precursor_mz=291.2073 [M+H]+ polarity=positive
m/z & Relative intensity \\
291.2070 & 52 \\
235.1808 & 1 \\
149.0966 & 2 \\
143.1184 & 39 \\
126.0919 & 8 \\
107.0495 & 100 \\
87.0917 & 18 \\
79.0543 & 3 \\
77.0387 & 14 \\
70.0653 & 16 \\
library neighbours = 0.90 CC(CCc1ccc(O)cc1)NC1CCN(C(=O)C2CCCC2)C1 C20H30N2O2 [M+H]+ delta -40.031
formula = C17H26N2O2
rdbe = 6
groups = amide, phenol, secondary amine, benzene ring, pyrrolidine
smiles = CCC(=O)N1CCC(NC(C)CCc2ccc(O)cc2)C1
name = 1-(3-{[4-(4-hydroxyphenyl)butan-2-yl]amino}pyrrolidin-1-yl)propan-1-one
instrument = Bruker timsTOF Pro 2
collision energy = 20/40/60 eV combined
ccs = 164.2
